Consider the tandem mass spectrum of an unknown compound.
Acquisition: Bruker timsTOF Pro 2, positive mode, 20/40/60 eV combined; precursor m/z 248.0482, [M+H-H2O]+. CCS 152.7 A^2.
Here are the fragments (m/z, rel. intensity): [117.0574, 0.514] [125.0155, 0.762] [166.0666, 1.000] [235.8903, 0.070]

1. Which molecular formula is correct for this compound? C13H12ClNO3
2. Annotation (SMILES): O=C(O)C1(C(=O)N2CCc3c(Cl)cccc32)CC1
